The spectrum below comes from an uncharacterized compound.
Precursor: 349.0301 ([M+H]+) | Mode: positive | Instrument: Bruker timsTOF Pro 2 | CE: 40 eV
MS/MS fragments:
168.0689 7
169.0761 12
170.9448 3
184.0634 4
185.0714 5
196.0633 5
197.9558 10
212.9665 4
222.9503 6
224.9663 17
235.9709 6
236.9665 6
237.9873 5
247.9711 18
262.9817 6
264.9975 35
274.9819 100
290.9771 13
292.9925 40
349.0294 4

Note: [M+H]+ assumed; M = 349.0301 - 1.0073 = 348.0228 Da.
Allowing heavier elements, C14H13BrN4O2 fits at +1.8 ppm (RDBE 10).
Going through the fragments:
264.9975 C11H10BrN2O+, loss of C3H4N2O
247.9711 C11H7BrNO+, loss of C3H7N3O
224.9663 C8H6BrN2O+, loss of C6H8N2O
197.9558 C7H5BrNO+, loss of C7H9N3O
169.0761 C11H9N2+, loss of C3H5BrN2O2
Structural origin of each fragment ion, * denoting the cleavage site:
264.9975 *C1CCN(c2nc3cc(Br)ccc3o2)C1
197.9558 *c1nc2cc(Br)ccc2o1
What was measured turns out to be Cc1noc(C2CCN(c3nc4cc(Br)ccc4o3)C2)n1, i.e. C14H13BrN4O2.
